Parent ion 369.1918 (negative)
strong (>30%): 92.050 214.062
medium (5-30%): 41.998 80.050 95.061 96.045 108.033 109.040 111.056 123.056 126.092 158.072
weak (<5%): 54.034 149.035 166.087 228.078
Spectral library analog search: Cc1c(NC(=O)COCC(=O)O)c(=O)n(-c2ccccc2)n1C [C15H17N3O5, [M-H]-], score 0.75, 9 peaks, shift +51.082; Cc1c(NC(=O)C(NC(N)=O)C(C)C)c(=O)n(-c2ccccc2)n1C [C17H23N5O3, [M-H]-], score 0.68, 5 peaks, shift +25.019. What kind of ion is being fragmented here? [M-H]-. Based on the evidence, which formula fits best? C20H26N4O3. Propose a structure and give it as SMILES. Cc1c(NC(=O)CNC(=O)C2CCCCC2)c(=O)n(-c2ccccc2)n1C. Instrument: Orbitrap ID-X. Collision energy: 60% (normalized).
